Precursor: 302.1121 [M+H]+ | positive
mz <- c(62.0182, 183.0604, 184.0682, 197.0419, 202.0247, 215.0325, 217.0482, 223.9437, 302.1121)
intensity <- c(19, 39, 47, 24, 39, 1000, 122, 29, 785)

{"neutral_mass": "301.1049", "candidate_formulas": "C16H16FN3S (-0.2 ppm), C10H24ClN3OS2 (-0.4 ppm), C10H15F4N3O3 (-0.4 ppm), C13H17F2N3OS (-4.0 ppm); 19 CHNOPSFCl formulas within 5 ppm", "formula": "C16H16FN3S", "precursor_ion": "C16H17FN3S+", "groups": "guanidine, benzene ring, aryl fluoride", "smiles": "Fc1ccc(Sc2ccccc2CNC2=NCCN2)cc1", "name": "N-(4,5-dihydro-1H-imidazol-2-yl)-N-{2-[(4-fluorophenyl)sulfanyl]benzyl}amine", "instrument": "Orbitrap ID-X", "collision_energy": "merged NCE 20/45/60"}
